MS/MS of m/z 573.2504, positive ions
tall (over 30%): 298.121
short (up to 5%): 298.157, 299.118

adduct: [2M+Na]+
formula: C11H21N3O3S
precursor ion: C22H42N6NaO6S2+
instrument: Bruker timsTOF Pro 2
collision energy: 20 eV
ccs: 231.9
